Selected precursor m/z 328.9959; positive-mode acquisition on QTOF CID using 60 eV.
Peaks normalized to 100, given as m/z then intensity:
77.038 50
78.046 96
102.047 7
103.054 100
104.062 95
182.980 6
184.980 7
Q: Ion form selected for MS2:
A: [M+H]+
Q: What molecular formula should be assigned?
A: C12H13BrN2O2S
Q: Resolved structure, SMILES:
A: Cc1ccn(S(=O)(=O)c2cc(C)c(Br)cc2C)n1
